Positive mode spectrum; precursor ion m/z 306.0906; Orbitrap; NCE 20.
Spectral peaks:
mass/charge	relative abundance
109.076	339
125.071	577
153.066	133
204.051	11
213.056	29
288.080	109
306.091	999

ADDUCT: [M+H]+
NEUTRAL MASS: 305.0834
PRECURSOR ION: C14H16N3O3S+
FRAGMENTS: 288.080 C14H14N3O2S+; 109.076 C6H9N2+
NEUTRAL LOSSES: H2O (water) to 288.080
FORMULA: C14H15N3O3S
RDBE: 9
GROUPS: amide, sulfone, benzene ring, pyrimidine
SMILES: Cc1cc(C)nc(C(=O)Nc2ccc(S(C)(=O)=O)cc2)n1
